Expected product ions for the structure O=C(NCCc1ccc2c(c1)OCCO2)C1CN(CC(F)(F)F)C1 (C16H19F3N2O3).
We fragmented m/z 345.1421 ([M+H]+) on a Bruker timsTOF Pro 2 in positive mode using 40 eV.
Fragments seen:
91.0545; 9 C7H7+ / 107.0494; 2 C7H7O+ / 119.0494; 6 C8H7O+ / 163.0757; 100 C10H11O2+ / 192.1026; 3 / 217.0881; 3 C13H13O3+
CCS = 173.7
